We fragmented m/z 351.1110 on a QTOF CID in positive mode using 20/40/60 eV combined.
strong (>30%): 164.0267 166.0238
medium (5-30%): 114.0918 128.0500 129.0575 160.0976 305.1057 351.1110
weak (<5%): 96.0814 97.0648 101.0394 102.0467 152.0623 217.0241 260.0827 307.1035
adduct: [M+H]+
formula: C17H19ClN2O4
groups: carboxylic acid, amide, benzene ring, indole, aryl chloride
smiles: O=C(Cc1c[nH]c2ccc(Cl)cc12)NC(C(=O)O)C1CCCOC1
